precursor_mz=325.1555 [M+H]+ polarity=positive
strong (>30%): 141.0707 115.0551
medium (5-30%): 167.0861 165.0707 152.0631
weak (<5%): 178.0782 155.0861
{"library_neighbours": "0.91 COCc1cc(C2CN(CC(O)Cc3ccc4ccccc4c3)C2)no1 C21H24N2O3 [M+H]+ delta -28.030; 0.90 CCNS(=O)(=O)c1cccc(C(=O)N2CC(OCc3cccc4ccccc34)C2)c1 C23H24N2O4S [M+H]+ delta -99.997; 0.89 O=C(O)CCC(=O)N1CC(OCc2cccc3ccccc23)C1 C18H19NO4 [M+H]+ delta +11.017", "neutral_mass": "324.1474", "formula": "C19H20N2O3", "fragments": "178.0782 C14H10+; 167.0861 C13H11+; 165.0707 C13H9+; 152.0631 C12H8+; 141.0707 C11H9+", "rdbe": "11", "name": "1-{3-[(naphthalen-1-yl)methoxy]azetidine-1-carbonyl}cyclopropane-1-carboxamide", "smiles": "NC(=O)C1(C(=O)N2CC(OCc3cccc4ccccc34)C2)CC1", "instrument": "Bruker timsTOF Pro 2", "collision_energy": "60 eV", "ccs": "175.5"}
